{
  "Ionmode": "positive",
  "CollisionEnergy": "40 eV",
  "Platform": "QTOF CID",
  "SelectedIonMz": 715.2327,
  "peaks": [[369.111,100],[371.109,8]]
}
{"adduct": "[2M+Na]+", "formula": "C15H18N6O2S"}
